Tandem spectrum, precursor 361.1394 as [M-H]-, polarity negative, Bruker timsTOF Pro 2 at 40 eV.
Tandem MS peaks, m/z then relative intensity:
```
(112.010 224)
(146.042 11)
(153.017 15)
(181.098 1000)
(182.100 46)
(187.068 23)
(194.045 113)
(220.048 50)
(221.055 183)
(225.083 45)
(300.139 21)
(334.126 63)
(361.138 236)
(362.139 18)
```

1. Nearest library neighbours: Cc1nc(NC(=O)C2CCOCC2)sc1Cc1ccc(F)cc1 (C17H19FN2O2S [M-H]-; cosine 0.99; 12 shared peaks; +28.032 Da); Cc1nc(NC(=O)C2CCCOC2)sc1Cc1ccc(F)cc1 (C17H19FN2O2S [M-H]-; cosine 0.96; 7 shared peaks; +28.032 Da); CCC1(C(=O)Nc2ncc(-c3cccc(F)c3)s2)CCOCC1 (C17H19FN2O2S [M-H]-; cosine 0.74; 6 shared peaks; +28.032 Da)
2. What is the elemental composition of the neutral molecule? C19H23FN2O2S
3. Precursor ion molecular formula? C19H22FN2O2S-
4. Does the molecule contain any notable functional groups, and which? amide; benzene ring; thiazole; aryl fluoride
5. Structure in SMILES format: Cc1nc(NC(=O)C2CC(C)OC(C)C2)sc1Cc1ccc(F)cc1
